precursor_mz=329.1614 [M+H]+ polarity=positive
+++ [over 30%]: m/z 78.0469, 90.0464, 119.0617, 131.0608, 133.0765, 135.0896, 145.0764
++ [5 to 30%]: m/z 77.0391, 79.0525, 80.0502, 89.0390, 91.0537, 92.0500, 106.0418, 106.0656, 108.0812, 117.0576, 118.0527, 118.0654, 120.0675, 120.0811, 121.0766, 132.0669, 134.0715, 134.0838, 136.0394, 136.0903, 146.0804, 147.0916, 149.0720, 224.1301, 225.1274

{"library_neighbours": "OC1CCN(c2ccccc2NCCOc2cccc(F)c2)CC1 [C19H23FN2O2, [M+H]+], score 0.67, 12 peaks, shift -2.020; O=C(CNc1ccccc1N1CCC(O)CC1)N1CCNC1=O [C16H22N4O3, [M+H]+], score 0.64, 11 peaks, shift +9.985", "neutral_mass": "328.1535", "formula": "C17H20N4O3", "precursor_ion": "C17H21N4O3+", "fragments": "145.0764 C9H9N2+; 133.0765 C8H9N2+; 131.0608 C8H7N2+; 119.0617 C7H7N2+; 78.0469 C6H6+", "groups": "tertiary amine; nitro; benzene ring; imidazole", "smiles": "O=[N+]([O-])c1ccc(CN2CCc3nc[nH]c3C23CCOCC3)cc1", "instrument": "Bruker timsTOF Pro 2", "collision_energy": "60 eV", "ccs": "182.2"}
